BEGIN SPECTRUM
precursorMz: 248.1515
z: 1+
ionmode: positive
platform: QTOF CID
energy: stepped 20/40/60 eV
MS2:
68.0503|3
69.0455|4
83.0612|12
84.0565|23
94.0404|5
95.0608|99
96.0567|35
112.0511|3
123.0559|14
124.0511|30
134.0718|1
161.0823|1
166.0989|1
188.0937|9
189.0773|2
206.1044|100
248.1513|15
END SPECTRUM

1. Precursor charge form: [M+H]+
2. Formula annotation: C12H17N5O
3. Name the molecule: 2-(4-methyl-1H-pyrazol-1-yl)-N-[1-(propan-2-yl)-1H-pyrazol-5-yl]acetamide
4. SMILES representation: Cc1cnn(CC(=O)Nc2ccnn2C(C)C)c1
